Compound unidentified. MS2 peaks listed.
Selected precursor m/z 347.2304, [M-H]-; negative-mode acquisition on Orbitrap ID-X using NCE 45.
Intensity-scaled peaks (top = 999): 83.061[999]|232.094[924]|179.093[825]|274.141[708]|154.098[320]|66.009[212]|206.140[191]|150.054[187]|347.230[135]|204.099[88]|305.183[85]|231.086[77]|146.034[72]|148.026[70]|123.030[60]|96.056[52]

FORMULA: C16H28N8O
SMILES: CCN(CC)C(=O)CN(C#N)c1nc(NC(C)C)nc(NC(C)C)n1
